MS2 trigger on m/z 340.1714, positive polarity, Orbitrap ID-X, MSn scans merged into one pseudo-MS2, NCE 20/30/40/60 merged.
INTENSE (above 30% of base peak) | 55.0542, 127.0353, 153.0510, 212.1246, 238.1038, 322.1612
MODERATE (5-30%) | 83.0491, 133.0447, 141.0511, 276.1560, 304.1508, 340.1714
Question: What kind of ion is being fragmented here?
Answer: [M+H]+
Question: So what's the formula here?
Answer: C18H23F2NO3
Question: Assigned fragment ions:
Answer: 322.1612 C18H22F2NO2+; 304.1508 C18H20F2NO+; 238.1038 C13H14F2NO+; 212.1246 C12H16F2N+; 153.0510 C9H7F2+; 133.0447 C9H6F+; 127.0353 C7H5F2+; 55.0542 C4H7+
Question: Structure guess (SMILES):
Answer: O=C(C(O)C1(O)CCC1)N1CCC(Cc2cc(F)ccc2F)CC1
